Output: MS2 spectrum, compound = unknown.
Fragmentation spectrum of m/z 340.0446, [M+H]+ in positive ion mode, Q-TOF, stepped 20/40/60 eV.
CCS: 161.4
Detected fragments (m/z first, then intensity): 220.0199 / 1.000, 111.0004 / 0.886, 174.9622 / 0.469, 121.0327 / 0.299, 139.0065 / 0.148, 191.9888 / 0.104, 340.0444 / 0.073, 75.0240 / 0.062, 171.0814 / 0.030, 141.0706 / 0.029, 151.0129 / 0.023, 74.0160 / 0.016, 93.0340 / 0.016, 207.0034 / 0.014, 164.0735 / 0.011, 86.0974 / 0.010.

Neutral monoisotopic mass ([M+H]+): 340.0446 - 1.0073 = 339.0373 Da
Accurate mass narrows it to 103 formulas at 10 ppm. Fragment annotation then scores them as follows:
C11H10FN7OS2 +0.3 ppm, 100%
C12H18ClNO4S2 +2.2 ppm, 98%
C8H11F2N7O2S2 -3.1 ppm, 100%
No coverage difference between C12H18ClNO4S2 and C11H10FN7OS2 was observed; formula = C12H18ClNO4S2 (+2.2 ppm, RDBE 4).
Diagnostic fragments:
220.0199 C8H11ClNO2S+, loss of C4H8O2S
191.9888 C6H7ClNO2S+, loss of C6H12O2S
174.9622 C6H4ClO2S+, loss of C6H15NO2S
121.0327 C4H9O2S+, loss of C8H10ClNO2S
111.0004 C6H4Cl+, loss of C6H15NO4S2
Putative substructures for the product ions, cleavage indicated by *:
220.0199 *N(CC)S(=O)(=O)c1ccccc1Cl
191.9888 *N(*)S(=O)(=O)c1ccccc1Cl
174.9622 *S(=O)(=O)c1ccccc1Cl
121.0327 *C(C)CS(C)(=O)=O
Compound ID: 2-chloro-N-ethyl-N-(1-methanesulfonylpropan-2-yl)benzene-1-sulfonamide; molecular formula C12H18ClNO4S2; SMILES S(=O)(=O)(c1ccccc1Cl)N(CC)C(C)CS(C)(=O)=O
